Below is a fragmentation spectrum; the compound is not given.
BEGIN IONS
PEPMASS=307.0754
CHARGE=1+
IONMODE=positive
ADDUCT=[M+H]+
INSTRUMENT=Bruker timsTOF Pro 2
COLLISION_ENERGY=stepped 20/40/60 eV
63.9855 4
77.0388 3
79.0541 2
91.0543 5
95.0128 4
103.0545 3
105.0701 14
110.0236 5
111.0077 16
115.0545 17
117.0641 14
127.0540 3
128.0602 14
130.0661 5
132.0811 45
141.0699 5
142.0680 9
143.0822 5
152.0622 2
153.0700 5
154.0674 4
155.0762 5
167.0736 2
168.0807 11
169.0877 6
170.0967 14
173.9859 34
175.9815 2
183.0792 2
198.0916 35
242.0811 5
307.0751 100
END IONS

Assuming [M+H]+, subtracting the adduct gives 307.0754 - 1.0073 = 306.0681 Da for the neutral.
Within 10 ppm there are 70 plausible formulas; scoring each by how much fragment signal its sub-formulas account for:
C13H12FN4O2P -0.2 ppm, 83%
C11H15FN2O5S -1.5 ppm, 89%
C14H14N2O4S +2.3 ppm, 91%
Going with C14H14N2O4S here - most fragments fit it, +2.3 ppm off, RDBE 9.
Here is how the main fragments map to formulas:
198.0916 C13H12NO+, loss of CH3NO3S
173.9859 C5H4NO4S+, loss of C9H11N
170.0967 C12H12N+, loss of C2H3NO4S
132.0811 C9H10N+, loss of C5H5NO4S
115.0545 C9H7+, loss of C5H8N2O4S
Substructures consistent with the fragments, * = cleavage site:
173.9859 *C(=O)c1ccc(S(N)(=O)=O)o1
132.0811 *N1CCc2ccccc2C1
115.0545 *CCc1ccccc1C*
Confirmed: NS(=O)(=O)c1ccc(C(=O)N2CCc3ccccc3C2)o1 (C14H14N2O4S).
